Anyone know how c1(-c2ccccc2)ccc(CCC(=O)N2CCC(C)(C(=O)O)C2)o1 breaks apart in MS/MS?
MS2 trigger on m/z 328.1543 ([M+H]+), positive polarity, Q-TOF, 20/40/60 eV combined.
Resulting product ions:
+++ >30% at m/z 157.065 [C11H9O+],130.087 [C6H12NO2+],328.155 [C19H22NO4+],128.063 [C10H8+],84.081 [C5H10N+].
++ 5-30% at m/z 129.070 [C10H9+],112.076 [C6H10NO+],105.034 [C7H5O+].
